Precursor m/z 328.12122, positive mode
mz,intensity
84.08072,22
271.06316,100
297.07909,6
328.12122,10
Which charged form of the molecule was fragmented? [M+H]+
Neutral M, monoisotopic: 327.1138
Determine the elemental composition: C18H18ClN3O
What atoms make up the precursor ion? C18H19ClN3O+
Enter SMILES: c1ccc2c(c1)N=C(N1CCN(C)CC1)c1cc(Cl)ccc1O2
What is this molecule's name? loxapine
Which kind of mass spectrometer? Orbitrap ID-X
Collision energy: 30% (normalized)
